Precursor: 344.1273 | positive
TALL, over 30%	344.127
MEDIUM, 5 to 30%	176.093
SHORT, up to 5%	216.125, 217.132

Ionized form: [M+H]+. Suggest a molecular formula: C17H18ClN5O. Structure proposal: C1(Oc2ccc(Cl)cc2)CCN(c2cc(CC)nc3ncnn23)C1. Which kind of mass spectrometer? Orbitrap ID-X. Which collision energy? NCE 20.
